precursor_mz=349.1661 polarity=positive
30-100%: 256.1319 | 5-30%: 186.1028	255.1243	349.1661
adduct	[M+H]+
formula	C20H20N4O2
fragments	255.1243 C14H15N4O+
smiles	CCCn1cnc2ccc(-c3noc(C(C)Oc4ccccc4)n3)cc21
name	6-[5-(1-PHENOXYETHYL)-1,2,4-OXADIAZOL-3-YL]-1-PROPYL-1H-1,3-BENZODIAZOLE
instrument	Orbitrap ID-X
collision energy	30% (normalized)
